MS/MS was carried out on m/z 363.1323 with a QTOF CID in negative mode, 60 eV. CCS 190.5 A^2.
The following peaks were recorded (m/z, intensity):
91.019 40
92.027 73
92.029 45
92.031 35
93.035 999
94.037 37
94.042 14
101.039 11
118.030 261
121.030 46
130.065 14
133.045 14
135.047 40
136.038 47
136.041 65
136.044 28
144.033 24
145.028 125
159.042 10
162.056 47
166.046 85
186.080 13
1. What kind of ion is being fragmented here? [M-H]-
2. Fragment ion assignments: 166.046 C9H6F2N-, 145.028 C7H4F3-, 118.030 C7H4NO-, 93.035 C6H5O-, 92.027 C6H4O-
3. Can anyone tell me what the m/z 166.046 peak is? C9H6F2N-
4. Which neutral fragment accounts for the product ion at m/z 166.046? C10H12FNO2
5. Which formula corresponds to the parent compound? C19H19F3N2O2
6. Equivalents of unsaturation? 10
7. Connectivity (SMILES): O=C(c1ccccc1O)N1CCN(Cc2ccc(C(F)(F)F)cc2)CC1
